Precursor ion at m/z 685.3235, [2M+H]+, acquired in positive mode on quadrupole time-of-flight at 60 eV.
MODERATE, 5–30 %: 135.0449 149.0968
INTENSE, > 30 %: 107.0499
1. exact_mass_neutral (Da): 342.1580
2. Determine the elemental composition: C19H22N2O4
3. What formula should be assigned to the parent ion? C38H45N4O8+
4. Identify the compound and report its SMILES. CC(C)Oc1ccc(CNC(=O)NCc2ccc3c(c2)OCO3)cc1
